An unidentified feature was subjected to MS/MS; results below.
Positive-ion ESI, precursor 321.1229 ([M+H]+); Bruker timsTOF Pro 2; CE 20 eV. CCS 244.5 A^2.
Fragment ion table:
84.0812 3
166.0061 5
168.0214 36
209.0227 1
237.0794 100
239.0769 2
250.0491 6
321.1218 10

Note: [M+H]+ assumed; M = 321.1229 - 1.0073 = 320.1156 Da.
Of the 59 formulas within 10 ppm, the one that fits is C14H17ClN6O (+1.2 ppm, RDBE 9).
Explaining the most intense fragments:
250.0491 C10H9ClN5O+, loss of pyrrolidine (C4H9N)
237.0794 C12H14ClN2O+, loss of C2H4N4
168.0214 C8H7ClNO+, loss of C6H11N5
166.0061 C8H5ClNO+, loss of C6H13N5
Portions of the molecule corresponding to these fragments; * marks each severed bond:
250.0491 *C(=O)c1cc(Cl)ccc1NCc1nnnn1C
237.0794 *CNc1ccc(Cl)cc1C(=O)N1CCCC1
168.0214 *CNc1ccc(Cl)cc1C(*)=O
166.0061 *CNc1ccc(Cl)cc1C(*)=O
Solution: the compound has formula C14H17ClN6O and SMILES Cn1nnnc1CNc1ccc(Cl)cc1C(=O)N1CCCC1.
